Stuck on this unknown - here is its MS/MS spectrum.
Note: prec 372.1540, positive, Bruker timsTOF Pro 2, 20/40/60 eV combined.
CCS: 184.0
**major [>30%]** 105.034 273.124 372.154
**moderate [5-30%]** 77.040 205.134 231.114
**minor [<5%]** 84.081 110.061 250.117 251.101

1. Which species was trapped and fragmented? [M+H]+
2. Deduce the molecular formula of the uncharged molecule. C17H20F3N3O3
3. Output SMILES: O=C(CC(=O)N1CCC(NC(=O)c2ccccc2)CC1)NCC(F)(F)F
4. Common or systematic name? N-(1-{2-[(2,2,2-trifluoroethyl)carbamoyl]acetyl}piperidin-4-yl)benzamide
